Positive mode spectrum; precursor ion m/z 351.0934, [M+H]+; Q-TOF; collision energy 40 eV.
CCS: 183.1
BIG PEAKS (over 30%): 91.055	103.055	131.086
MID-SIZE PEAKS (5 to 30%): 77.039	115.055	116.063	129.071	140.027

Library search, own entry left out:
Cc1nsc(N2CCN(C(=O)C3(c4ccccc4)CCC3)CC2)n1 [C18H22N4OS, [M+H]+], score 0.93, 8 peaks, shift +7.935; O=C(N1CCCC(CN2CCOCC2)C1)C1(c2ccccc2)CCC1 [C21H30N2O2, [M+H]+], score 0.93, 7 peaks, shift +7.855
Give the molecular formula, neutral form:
C17H19ClN2O2S
Fragment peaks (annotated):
131.086 C10H11+; 103.055 C8H7+; 91.055 C7H7+
Substructure-indicative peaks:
91.055 = benzyl/tropylium; 77.039 = phenyl
Elucidated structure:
NS(=O)(=O)c1ccc(CNCC2(c3ccccc3)CC2)cc1Cl
